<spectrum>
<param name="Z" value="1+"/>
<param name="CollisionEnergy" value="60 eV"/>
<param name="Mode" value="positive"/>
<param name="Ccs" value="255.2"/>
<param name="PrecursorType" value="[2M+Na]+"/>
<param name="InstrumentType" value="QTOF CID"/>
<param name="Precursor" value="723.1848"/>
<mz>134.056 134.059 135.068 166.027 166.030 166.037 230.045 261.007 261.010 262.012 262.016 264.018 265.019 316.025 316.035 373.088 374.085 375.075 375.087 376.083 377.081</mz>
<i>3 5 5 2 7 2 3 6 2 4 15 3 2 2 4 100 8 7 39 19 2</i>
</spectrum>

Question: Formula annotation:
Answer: C16H19ClN4OS
Question: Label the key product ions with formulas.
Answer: 166.030 C6H9NNaOS+; 134.056 C6H9NNaO+
Question: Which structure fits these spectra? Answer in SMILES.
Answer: CCn1c(SC(C)C(=O)NC2CC2)nnc1-c1cccc(Cl)c1
Question: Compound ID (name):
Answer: 2-{[5-(3-chlorophenyl)-4-ethyl-4H-1,2,4-triazol-3-yl]sulfanyl}-N-cyclopropylpropanamide
